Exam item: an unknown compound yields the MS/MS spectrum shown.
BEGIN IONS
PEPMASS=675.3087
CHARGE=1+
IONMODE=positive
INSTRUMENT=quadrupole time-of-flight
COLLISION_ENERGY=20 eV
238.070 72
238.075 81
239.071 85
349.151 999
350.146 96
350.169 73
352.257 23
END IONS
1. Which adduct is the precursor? [2M+Na]+
2. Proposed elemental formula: C15H18N8O
3. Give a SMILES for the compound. Cc1cc(C)nc(-n2nccc2NC(=O)NCCn2cccn2)n1
4. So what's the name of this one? 3-[1-(4,6-dimethylpyrimidin-2-yl)-1H-pyrazol-5-yl]-1-[2-(1H-pyrazol-1-yl)ethyl]urea
